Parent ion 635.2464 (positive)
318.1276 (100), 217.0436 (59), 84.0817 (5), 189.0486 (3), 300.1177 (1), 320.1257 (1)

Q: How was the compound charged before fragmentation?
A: [2M+H]+
Q: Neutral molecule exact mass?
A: 317.1198
Q: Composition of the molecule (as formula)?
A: C16H19N3O2S
Q: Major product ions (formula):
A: 217.0436 C11H9N2OS+, 84.0817 C5H10N+
Q: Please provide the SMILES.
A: O=C(c1cccc(NCc2cnsc2)c1)N1CCCC(O)C1
Q: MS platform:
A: Bruker timsTOF Pro 2
Q: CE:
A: stepped 20/40/60 eV
Q: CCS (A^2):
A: 232.3
